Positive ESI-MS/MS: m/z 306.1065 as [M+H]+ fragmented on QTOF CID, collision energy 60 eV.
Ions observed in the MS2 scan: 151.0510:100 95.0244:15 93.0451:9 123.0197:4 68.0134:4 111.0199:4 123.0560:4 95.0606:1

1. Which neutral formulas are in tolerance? C12H14F3N3O3 (+1.6 ppm), C9H16ClN7O3 (-3.6 ppm), C9H21ClFN3O3S (+5.3 ppm), C12H17F2N3O2S (-5.7 ppm); 43 CHNOPSFCl formulas within 10 ppm
2. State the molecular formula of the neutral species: C12H14F3N3O3
3. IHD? 6
4. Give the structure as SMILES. COC1(C(F)(F)F)CN(C(=O)c2cc3n(n2)CCCO3)C1
